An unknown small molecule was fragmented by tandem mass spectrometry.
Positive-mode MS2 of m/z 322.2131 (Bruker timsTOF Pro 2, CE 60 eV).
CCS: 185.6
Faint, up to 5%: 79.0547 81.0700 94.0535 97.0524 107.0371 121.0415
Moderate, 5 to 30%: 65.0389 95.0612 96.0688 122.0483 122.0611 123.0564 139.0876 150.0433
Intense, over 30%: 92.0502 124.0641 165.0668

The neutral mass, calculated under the [M+H]+ assumption, is 322.2131 - 1.0073 = 321.2058 Da.
Only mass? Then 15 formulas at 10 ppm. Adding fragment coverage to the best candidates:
C17H27N3O3 +1.8 ppm, 99%
C11H28N7O2P +5.0 ppm, 54%
C10H24FN9O2 +6.6 ppm, 55%
Fragment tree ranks C17H27N3O3 first (+1.8 ppm, RDBE 6).
Peak-by-peak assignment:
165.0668 C8H9N2O2+, loss of C9H19NO
150.0433 C7H6N2O2+, loss of C10H22NO
139.0876 C7H11N2O+, loss of C10H17NO2
124.0641 C6H8N2O+, loss of C11H20NO2
123.0564 C6H7N2O+, loss of C11H21NO2
96.0688 C5H8N2+, loss of C12H20NO3
95.0612 C5H7N2+, loss of C12H21NO3
92.0502 C6H6N+, loss of C11H22N2O3
65.0389 C5H5+, loss of C12H23N3O3
What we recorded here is 1-(3-methoxy-6-methylpyridin-2-yl)-3-[(2,2,5,5-tetramethyloxolan-3-yl)methyl]urea, with formula C17H27N3O3 and SMILES COc1ccc(C)nc1NC(=O)NCC1CC(C)(C)OC1(C)C.
